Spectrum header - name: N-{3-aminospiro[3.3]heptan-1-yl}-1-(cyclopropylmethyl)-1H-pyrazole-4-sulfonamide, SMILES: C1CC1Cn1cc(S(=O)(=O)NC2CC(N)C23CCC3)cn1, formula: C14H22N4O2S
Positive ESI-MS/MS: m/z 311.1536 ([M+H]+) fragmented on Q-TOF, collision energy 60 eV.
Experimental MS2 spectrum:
major, >30%: m/z 77.039 80.050 82.066 91.055
moderate, 5-30%: m/z 81.045 93.058 94.067 130.992
Ion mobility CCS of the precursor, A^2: 178.2
